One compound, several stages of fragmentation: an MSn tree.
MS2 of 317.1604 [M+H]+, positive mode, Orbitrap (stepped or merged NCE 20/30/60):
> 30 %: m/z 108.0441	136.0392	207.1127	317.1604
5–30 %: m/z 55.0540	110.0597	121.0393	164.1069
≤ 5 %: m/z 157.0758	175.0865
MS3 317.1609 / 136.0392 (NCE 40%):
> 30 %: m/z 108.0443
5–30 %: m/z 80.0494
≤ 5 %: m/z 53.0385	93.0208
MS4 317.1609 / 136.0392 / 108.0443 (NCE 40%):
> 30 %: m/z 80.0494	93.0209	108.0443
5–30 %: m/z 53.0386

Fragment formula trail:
C16H21N4O3+, minus C9H15N3O gives C7H6NO2+, minus CO gives C6H6NO+
Which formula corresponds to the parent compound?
C16H20N4O3
Structure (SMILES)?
CC(C)C(NC(=O)c1cccc(=O)n1C)c1nc(C2CC2)no1
